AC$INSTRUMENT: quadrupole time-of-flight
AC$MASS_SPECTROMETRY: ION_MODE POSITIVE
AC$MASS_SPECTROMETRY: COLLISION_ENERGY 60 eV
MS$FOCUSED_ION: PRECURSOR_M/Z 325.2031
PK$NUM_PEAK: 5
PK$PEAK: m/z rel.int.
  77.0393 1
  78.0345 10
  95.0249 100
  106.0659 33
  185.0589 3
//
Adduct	[M+H]+
Candidate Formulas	C19H24N4O (+2.5 ppm), C15H32O5S (-3.8 ppm), C11H28N6O3S (+4.5 ppm), C12H29N4O4P (+9.8 ppm); 24 CHNOPSFCl formulas within 10 ppm
Formula	C19H24N4O
Fragments	106.0659 C7H8N+, 95.0249 C4H3N2O+, 78.0345 C5H4N+
Smiles	n1ccccc1C(C)N(C(=O)c1ccnn1C1CCCC1)C1CC1
